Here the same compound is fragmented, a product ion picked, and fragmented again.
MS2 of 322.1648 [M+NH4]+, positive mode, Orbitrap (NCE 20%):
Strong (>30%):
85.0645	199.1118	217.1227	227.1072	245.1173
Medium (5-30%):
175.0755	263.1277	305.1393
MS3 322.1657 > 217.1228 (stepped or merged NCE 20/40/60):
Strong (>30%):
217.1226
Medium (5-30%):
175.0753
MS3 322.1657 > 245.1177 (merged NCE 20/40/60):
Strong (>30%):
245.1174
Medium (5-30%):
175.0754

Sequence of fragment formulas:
C17H24NO5+ -(C3H7NO3)-> C14H17O2+
C17H24NO5+ -(C2H7NO2)-> C15H17O3+
Question: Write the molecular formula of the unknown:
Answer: C17H20O5
Question: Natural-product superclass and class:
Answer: Terpenoids > Sesquiterpenoids > Eremophilane sesquiterpenoids
Question: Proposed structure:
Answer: CC(=O)OC1c2c(C)coc2C(=O)C23OC2CCC(C)C13C
Question: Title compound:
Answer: 1,10-Epoxydecompositin
Question: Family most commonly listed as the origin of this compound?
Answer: Asteraceae
